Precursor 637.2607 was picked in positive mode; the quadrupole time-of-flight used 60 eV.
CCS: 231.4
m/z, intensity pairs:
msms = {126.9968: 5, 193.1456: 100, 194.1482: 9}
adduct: [2M+H]+
neutral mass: 318.1263
formula: C14H18N6OS
smiles: O=C(Nc1nccs1)N1CCC(c2nnc3n2CCC3)CC1
